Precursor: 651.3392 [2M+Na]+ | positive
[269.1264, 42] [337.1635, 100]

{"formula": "C17H22N4O2", "smiles": "CC(C)CC(=O)Nc1ccc(NC(=O)CCn2cccn2)cc1", "instrument": "Bruker timsTOF Pro 2", "collision_energy": "40 eV", "ccs": "245.2"}
